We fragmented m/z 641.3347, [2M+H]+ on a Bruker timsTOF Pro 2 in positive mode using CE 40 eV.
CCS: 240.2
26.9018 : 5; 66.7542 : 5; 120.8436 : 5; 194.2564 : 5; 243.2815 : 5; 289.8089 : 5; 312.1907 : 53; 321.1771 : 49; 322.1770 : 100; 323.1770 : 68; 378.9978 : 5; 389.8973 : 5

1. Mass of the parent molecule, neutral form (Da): 320.1637
2. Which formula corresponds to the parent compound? C19H20N4O
3. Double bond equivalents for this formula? 12
